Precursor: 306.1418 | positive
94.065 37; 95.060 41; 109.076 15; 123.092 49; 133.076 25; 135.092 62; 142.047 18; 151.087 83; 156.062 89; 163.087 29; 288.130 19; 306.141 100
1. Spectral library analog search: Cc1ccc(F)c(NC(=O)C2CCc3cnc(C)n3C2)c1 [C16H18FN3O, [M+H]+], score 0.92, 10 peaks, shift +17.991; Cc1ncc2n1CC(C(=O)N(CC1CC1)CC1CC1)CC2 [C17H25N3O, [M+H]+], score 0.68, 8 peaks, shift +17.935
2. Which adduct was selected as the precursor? [M+H]+
3. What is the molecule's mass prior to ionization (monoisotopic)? 305.1340
4. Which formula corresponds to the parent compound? C16H17F2N3O
5. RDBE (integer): 9
6. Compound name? N-[3-(difluoromethyl)phenyl]-3-methyl-5H,6H,7H,8H-imidazo[1,5-a]pyridine-6-carboxamide
7. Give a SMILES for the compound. Cc1ncc2n1CC(C(=O)Nc1cccc(C(F)F)c1)CC2
8. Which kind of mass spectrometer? Bruker timsTOF Pro 2
9. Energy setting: 40 eV
10. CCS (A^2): 174.7
